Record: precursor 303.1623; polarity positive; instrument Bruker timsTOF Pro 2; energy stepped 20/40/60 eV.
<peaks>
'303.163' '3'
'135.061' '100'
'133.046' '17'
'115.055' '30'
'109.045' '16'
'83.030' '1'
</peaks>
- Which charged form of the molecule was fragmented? [M+H]+
- MolecularFormula: C16H19FN4O
- Which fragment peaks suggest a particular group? 109.045 = fluorobenzyl
- What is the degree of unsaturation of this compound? 9
- Detected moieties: alcohol; tertiary amine; benzene ring; pyrrolidine; aryl fluoride
- Elucidated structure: OC1(Cn2ccnn2)CCN(CC=Cc2ccc(F)cc2)C1
